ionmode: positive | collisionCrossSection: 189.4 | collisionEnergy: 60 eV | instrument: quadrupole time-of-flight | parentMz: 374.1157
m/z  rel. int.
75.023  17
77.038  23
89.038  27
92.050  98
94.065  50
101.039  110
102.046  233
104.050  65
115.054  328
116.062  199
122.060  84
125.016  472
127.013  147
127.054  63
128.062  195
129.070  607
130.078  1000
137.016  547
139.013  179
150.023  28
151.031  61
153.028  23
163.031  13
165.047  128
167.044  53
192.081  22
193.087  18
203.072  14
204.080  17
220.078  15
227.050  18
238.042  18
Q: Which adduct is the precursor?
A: [M+H]+
Q: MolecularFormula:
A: C20H20ClNO4
Q: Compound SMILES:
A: c1(C2(C(=O)Nc3cccc(OCC(=O)OC)c3)CCC2)cccc(Cl)c1
